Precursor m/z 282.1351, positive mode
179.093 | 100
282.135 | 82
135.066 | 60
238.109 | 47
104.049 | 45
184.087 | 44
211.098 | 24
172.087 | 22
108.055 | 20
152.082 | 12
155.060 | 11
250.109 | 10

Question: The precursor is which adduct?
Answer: [M+H]+
Question: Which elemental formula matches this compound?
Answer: C15H15N5O
Question: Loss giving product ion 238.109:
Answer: C2H4O
Question: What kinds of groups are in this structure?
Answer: alcohol, benzene ring, pyrazole, pyrimidine
Question: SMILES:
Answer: OCCn1cc(Nc2ccnc(-c3ccccc3)n2)cn1
Question: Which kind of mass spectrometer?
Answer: Orbitrap ID-X
Question: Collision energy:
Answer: 45% (normalized)
